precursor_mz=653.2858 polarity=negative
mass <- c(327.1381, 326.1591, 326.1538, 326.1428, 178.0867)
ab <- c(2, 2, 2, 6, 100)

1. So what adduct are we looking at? [2M-H]-
2. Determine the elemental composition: C19H21NO4
3. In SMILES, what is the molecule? COc1ccc(C(C)C(=O)NCC(C(=O)O)c2ccccc2)cc1
4. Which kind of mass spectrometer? Bruker timsTOF Pro 2
5. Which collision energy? 40 eV
6. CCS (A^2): 250.9
